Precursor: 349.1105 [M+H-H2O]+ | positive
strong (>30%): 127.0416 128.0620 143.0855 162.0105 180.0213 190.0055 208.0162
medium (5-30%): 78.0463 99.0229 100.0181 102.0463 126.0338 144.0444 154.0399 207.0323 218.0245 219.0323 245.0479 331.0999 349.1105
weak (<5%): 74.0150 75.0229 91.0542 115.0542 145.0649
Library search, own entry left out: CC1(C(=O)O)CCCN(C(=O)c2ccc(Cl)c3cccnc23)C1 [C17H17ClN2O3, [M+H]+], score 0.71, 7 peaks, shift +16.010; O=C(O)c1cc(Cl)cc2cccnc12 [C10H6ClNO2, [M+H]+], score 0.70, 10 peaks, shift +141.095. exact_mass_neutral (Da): 366.1135. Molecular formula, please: C21H19ClN2O2. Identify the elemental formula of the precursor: C21H18ClN2O+. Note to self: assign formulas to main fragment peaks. 245.0479 C13H10ClN2O+; 207.0323 C10H8ClN2O+; 190.0055 C10H5ClNO+; 162.0105 C9H5ClN+; 143.0855 C11H11+; 128.0620 C10H8+; 127.0416 C9H5N+; 126.0338 C9H4N+. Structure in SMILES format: O=C(NCC1(C(O)c2ccccc2)CC1)c1cc(Cl)cc2cccnc12. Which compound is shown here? 6-chloro-N-({1-[hydroxy(phenyl)methyl]cyclopropyl}methyl)quinoline-8-carboxamide. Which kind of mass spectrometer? Orbitrap ID-X, MSn scans merged into one pseudo-MS2. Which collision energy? merged NCE 20/30/40/60.
